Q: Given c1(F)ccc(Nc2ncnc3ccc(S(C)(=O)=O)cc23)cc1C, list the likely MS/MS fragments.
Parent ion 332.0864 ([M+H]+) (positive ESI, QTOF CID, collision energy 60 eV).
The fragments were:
109.0455: 10 | 130.0538: 11 | 205.0770: 12 | 225.0825: 27 | 226.0896: 19 | 232.0880: 21 |
237.0730: 23 | 238.0773: 14 | 251.0860: 20 | 252.0939: 100
